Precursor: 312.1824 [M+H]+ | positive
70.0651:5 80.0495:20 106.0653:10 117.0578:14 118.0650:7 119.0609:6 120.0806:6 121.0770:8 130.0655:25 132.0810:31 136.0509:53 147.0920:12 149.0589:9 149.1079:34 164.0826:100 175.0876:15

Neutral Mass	311.1746
Candidate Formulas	C17H21N5O (+1.6 ppm), C14H22FN5O2 (-2.0 ppm), C13H26FNO6 (+2.3 ppm); 20 CHNOPSFCl formulas within 10 ppm
Formula	C17H21N5O
Smiles	Cn1cc(NC(=O)N2CCCC2c2cccnc2)c(C2CC2)n1
Instrument	Bruker timsTOF Pro 2
Collision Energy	40 eV
Ccs	182.9
